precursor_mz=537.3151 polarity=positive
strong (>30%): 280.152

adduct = [2M+Na]+
neutral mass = 257.1627
formula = C13H23NO4
fragments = 280.152 C13H23NNaO4+
rdbe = 3
instrument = Bruker timsTOF Pro 2
collision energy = 40 eV
ccs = 219.6
